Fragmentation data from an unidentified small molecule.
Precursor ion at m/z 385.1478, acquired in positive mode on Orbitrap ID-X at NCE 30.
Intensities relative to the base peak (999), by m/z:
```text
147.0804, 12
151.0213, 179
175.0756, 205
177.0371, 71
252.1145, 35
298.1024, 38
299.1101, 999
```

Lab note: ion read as [M+H]+, so M = 385.1478 - 1.0073 = 384.1405 Da.
Accurate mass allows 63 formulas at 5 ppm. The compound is C22H24O4S (+2.6 ppm, 11 rings plus double bonds).
Main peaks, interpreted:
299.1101 C18H19O2S+, loss of C4H6O2
298.1024 C18H18O2S+, loss of C4H7O2
177.0371 C10H9OS+, loss of C12H16O3
175.0756 C11H11O2+, loss of C11H14O2S
151.0213 C8H7OS+, loss of C14H18O3
Q: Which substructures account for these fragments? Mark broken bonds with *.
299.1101 *Oc1c(C)cc(C=CC(=O)c2ccc(SC)cc2)cc1C
298.1024 *Oc1c(C)cc(C=CC(=O)c2ccc(SC)cc2)cc1C
177.0371 *C=CC(=O)c1ccc(SC)cc1
175.0756 *Oc1c(C)cc(C=CC(*)=O)cc1C
The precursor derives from Elafibranor (C22H24O4S), SMILES CSc1ccc(C(=O)C=Cc2cc(C)c(OC(C)(C)C(=O)O)c(C)c2)cc1.
